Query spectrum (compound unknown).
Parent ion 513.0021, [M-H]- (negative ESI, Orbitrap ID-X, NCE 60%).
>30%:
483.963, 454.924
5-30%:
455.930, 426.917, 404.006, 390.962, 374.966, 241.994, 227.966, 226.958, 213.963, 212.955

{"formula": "C18H18N4O6S4", "smiles": "CCn1c(=NN=c2sc3cc(S(=O)(=O)O)ccc3n2CC)sc2cc(S(=O)(=O)O)ccc21", "name": "ABTS"}
